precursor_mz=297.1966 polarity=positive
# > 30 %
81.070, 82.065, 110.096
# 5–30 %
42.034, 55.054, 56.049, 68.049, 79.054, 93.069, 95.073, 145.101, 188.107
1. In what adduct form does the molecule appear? [M+H]+
2. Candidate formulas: C11H26ClFN6 (+0.6 ppm), C19H24N2O (+1.6 ppm), C9H22F2N8O (+2.9 ppm), C17H29O2P (-4.0 ppm); 8 CHNOPSFCl formulas within 5 ppm
3. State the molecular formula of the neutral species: C19H24N2O
4. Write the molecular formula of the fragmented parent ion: C19H25N2O+
5. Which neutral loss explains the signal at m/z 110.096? C12H13NO
6. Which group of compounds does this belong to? Organoheterocyclic compounds > Isoquinolines and derivatives > Isoquinolones and derivatives
7. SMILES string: O=C1c2cccc3c2C(CCC3)CN1C1CN2CCC1CC2
8. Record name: Palonosetron
9. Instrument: Orbitrap ID-X
10. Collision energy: NCE 60
